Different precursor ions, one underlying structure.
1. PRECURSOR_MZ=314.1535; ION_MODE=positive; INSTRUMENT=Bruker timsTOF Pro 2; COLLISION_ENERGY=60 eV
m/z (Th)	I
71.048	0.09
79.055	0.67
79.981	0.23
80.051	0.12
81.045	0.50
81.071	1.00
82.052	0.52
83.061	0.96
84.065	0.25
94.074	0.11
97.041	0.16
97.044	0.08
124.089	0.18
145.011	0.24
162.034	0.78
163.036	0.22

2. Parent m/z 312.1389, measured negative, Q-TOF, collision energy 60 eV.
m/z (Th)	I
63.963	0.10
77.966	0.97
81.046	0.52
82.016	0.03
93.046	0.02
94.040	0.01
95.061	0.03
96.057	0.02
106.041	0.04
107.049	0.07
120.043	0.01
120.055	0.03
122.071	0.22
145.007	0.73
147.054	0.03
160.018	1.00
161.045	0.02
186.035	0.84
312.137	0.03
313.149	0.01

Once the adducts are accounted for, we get 313.1462 from 314.1535 as [M+H]+; 313.1462 from 312.1389 as [M-H]-.
Best-fit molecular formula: C14H23N3O3S. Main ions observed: from the [M+H]+ precursor, 83.061 C4H7N2+; 82.052 C4H6N2+; 81.071 C6H9+; 81.045 C4H5N2+; 79.055 C6H7+. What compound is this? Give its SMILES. Cn1nccc1S(=O)(=O)NC1CCOC2(CCCCC2)C1.
